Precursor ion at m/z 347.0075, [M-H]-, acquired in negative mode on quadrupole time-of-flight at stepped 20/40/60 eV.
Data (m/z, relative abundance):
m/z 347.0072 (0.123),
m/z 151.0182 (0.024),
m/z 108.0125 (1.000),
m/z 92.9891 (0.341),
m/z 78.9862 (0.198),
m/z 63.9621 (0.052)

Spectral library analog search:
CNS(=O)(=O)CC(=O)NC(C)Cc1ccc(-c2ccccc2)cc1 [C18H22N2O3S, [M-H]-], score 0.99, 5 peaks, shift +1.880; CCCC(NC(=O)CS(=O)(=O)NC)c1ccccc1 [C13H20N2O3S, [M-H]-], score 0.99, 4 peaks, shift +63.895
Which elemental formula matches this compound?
C12H17BrN2O3S
Fragment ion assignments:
108.0125 C2H6NO2S-, 92.9891 CH3NO2S-, 78.9862 CH3O2S-, 63.9621 O2S-
Write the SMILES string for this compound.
S(=O)(=O)(CC(=O)NC(C)Cc1ccc(Br)cc1)NC
Putative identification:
N-[1-(4-bromophenyl)propan-2-yl]-2-(methylsulfamoyl)acetamide
